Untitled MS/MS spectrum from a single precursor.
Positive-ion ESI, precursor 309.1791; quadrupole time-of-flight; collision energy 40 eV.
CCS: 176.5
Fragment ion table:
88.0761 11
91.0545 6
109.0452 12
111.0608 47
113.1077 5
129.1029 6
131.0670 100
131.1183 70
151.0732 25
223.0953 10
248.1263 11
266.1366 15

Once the [M+H]+ adduct is accounted for, M = 309.1791 - 1.0073 = 308.1718 Da.
21 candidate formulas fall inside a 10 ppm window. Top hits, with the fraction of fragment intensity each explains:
C9H21FN8O3 -0.8 ppm, 47%
C14H23F3N2O2 +2.1 ppm, 94%
C12H20N8O2 +2.9 ppm, 50%
C14H26F2N2OS -5.1 ppm, 76%
C17H22F2N2O +5.9 ppm, 89%
C14H23F3N2O2 accounts for m/z 151.0732 as C7H10F3+, something the runner-up C17H22F2N2O cannot do.
Selected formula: C14H23F3N2O2 (error +2.1 ppm, RDBE 3).
Main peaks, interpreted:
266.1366 C12H19F3NO2+, loss of C2H5N
151.0732 C7H10F3+, loss of C7H14N2O2
131.1183 C6H15N2O+, loss of C8H9F3O
131.0670 C7H9F2+, loss of C7H15FN2O2
111.0608 C7H8F+, loss of C7H16F2N2O2
109.0452 C7H6F+, loss of C7H18F2N2O2
88.0761 C4H10NO+, loss of C10H14F3NO
Q: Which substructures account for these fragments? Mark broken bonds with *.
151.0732 *C1CCCC(C(F)(F)F)C1
131.1183 *N1CCN(CCO)CC1
With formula C14H23F3N2O2, the structure that explains the spectrum is O=C(C1CCCC(C(F)(F)F)C1)N1CCN(CCO)CC1.
